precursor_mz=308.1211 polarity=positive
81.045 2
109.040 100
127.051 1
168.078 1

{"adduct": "[M+H]+", "formula": "C15H15F2N3O2", "precursor_ion": "C15H16F2N3O2+", "rdbe": "9", "smiles": "Cn1cnc(C(=O)N2CC(O)CC2c2ccc(F)c(F)c2)c1", "name": "5-(3,4-difluorophenyl)-1-(1-methyl-1H-imidazole-4-carbonyl)pyrrolidin-3-ol", "instrument": "Bruker timsTOF Pro 2", "collision_energy": "40 eV", "ccs": "167.3"}
